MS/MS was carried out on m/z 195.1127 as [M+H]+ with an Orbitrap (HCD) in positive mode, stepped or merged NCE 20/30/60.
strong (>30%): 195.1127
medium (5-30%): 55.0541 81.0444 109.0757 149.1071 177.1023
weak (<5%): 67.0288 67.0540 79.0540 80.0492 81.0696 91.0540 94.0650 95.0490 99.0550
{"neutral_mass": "194.1055", "candidate_formulas": "C10H14N2O2 (-0.5 ppm), C5H15ClN6 (+3.9 ppm)", "formula": "C10H14N2O2", "precursor_ion": "C10H15N2O2+", "groups": "carboxylic acid, pyrazole", "smiles": "O=C(O)c1cc(C2CCCCC2)[nH]n1", "name": "3-cyclohexyl-1H-pyrazole-5-carboxylic acid"}
